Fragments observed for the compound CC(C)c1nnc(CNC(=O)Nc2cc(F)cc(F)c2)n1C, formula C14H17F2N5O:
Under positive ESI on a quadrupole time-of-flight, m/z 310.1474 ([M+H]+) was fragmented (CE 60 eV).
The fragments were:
strong (>30%): 84.0810 94.0652 95.0731 110.0716 [C5H8N3+] 111.0794 126.1029 [C6H12N3+] 138.1029 [C7H12N3+]
medium (5-30%): 165.0775 [C7H9N4O+]
CCS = 175.5
